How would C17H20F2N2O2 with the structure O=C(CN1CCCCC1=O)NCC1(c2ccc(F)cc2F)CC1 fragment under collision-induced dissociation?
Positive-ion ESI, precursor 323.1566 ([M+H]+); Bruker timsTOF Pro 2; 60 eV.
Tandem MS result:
{"mz": [67.0541, 82.0649, 84.0806, 112.0758, 127.0354, 139.0348, 145.0261, 173.0218], "intensity": [50, 40, 999, 374, 65, 32, 125, 91], "annotation": ["C5H7+", "C5H8N+", "C5H10N+", "C6H10NO+", "C7H5F2+", "C8H5F2+", "", ""]}
CCS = 171.8
